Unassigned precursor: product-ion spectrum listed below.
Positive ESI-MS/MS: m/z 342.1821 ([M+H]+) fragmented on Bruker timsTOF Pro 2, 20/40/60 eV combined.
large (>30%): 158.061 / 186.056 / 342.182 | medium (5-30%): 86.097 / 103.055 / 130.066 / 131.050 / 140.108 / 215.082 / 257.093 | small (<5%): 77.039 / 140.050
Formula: C19H23N3O3
Smiles: Cc1nc(-c2ccco2)ccc1C(=O)NCCC(=O)N1CCCCC1
Name: 6-(furan-2-yl)-2-methyl-N-[3-oxo-3-(piperidin-1-yl)propyl]pyridine-3-carboxamide
